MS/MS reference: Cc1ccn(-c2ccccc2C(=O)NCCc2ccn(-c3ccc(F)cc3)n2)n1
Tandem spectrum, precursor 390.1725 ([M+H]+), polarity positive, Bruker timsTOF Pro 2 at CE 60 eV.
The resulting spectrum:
82.029 (4), 89.039 (13, C7H5+), 116.050 (18, C8H6N+), 130.066 (16, C9H8N+), 140.050 (4, C10H6N+), 144.045 (13, C9H6NO+), 145.044 (4), 157.077 (5, C10H9N2+), 158.061 (8), 167.061 (5), 184.064 (6), 185.072 (100, C11H9N2O+)
